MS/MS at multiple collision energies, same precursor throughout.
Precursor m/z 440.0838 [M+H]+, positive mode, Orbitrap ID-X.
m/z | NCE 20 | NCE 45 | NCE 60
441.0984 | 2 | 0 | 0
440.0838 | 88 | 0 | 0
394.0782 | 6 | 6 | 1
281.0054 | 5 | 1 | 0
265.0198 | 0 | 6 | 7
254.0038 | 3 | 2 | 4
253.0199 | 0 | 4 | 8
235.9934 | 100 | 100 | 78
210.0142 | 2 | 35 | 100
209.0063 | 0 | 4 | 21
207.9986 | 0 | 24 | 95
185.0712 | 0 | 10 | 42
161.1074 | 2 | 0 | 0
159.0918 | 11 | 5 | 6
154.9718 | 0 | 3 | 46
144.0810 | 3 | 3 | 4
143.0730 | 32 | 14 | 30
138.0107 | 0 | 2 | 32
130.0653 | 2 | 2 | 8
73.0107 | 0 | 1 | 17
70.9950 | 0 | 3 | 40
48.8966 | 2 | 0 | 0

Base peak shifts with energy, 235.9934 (C11H7ClNOS+) first, then 210.0142 (C10H9ClNS+) at the top of the ramp.
{"fragments": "235.9934 C11H7ClNOS+, 210.0142 C10H9ClNS+, 207.9986 C10H7ClNS+, 185.0712 C11H9N2O+, 159.0918 C10H11N2+, 143.0730 C10H9N+", "formula": "C22H18ClN3O3S", "smiles": "Cc1nc(-c2ccccc2Cl)sc1C(=O)NC(Cc1c[nH]c2ccccc12)C(=O)O"}
